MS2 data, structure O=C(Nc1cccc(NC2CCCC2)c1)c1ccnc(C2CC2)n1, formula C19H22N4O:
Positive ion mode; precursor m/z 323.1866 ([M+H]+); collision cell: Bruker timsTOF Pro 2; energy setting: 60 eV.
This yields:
m/z  Int.
65.0391  224
92.0496  1000
116.0495  184
119.0607  886
133.0766  176
135.0556  288
161.0711  180
171.0559  503
CCS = 191.2
